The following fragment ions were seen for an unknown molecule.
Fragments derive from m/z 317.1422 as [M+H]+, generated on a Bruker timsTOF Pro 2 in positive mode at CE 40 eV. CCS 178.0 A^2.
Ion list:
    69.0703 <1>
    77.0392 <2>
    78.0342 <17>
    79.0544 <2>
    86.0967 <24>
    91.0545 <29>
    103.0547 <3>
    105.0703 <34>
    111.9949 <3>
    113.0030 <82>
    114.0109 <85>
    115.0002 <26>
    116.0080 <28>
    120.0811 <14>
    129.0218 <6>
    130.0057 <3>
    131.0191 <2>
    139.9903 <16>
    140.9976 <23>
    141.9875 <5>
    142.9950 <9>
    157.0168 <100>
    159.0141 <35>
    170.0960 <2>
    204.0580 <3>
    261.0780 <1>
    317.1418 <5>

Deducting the [M+H]+ adduct from the precursor gives 317.1422 - 1.0073 = 316.1349 Da.
Elemental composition C18H21ClN2O (+2.2 ppm, RDBE 9), picked from 46 formulas within 10 ppm.
The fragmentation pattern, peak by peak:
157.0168 C6H6ClN2O+, loss of C12H16
140.9976 C6H4ClNO+, loss of C12H18N
139.9903 C6H3ClNO+, loss of C12H19N
120.0811 C8H10N+, loss of C10H12ClNO
114.0109 C5H5ClN+, loss of C13H17NO
105.0703 C8H9+, loss of C10H13ClN2O
91.0545 C7H7+, loss of C11H15ClN2O; benzyl/tropylium
86.0967 C5H12N+, loss of C13H10ClNO
78.0342 C5H4N+, loss of C13H18ClNO
Annotation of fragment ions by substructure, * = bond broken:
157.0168 *NC(=O)c1ccncc1Cl
140.9976 *C(=O)c1ccncc1Cl
139.9903 *C(=O)c1ccncc1Cl
120.0811 *NC(*)Cc1ccccc1
Compound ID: 3-chloro-N-(3,3-dimethyl-1-phenylbutan-2-yl)pyridine-4-carboxamide; molecular formula C18H21ClN2O; SMILES CC(C)(C)C(Cc1ccccc1)NC(=O)c1ccncc1Cl
